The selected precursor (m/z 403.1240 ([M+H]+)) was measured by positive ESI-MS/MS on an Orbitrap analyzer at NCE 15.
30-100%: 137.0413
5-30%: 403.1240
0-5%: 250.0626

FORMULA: C21H23ClN2O2S
FRAGMENTS: 137.0413 C8H9S+
NAME: 1-(2-CHLOROBENZOYL)-N-{[4-(METHYLSULFANYL)PHENYL]METHYL}PIPERIDINE-3-CARBOXAMIDE
SMILES: CSc1ccc(CNC(=O)C2CCCN(C(=O)c3ccccc3Cl)C2)cc1
